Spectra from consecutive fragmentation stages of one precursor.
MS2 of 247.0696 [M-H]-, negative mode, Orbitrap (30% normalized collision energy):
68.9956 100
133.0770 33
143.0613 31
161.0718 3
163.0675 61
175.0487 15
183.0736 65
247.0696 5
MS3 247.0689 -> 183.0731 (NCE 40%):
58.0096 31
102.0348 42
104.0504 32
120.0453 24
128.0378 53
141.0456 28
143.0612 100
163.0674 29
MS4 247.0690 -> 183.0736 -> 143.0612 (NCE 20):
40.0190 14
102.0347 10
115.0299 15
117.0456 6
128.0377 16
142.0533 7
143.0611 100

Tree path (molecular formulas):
C10H10F3N2O2- -(CHFO2)-> C9H9F2N2- -(F2H2)-> C9H7N2-
FORMULA: C10H11F3N2O2
SMILES: CC(C(=O)O)n1nc(C(F)(F)F)c2c1CCC2
